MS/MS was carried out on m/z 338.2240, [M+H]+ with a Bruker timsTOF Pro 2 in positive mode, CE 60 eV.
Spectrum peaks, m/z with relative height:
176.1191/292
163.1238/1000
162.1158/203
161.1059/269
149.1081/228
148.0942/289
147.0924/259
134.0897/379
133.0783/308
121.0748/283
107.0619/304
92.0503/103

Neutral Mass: 337.2154
Formula: C21H27N3O
Rdbe: 10
Smiles: Cc1ccc2c(c1)C(NCc1ccc(N3CCCC3)nc1)CCCO2
